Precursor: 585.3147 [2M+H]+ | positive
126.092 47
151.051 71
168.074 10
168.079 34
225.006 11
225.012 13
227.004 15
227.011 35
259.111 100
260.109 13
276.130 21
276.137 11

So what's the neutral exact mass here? 292.1535. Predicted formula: C14H20N4O3. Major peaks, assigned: 151.051 C7H7N2O2+; 126.092 C7H12NO+. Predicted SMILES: COc1ncc(NC(=O)C2CCCC(N)C2)cc1C(N)=O. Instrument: Bruker timsTOF Pro 2. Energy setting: 60 eV. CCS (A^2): 235.6.
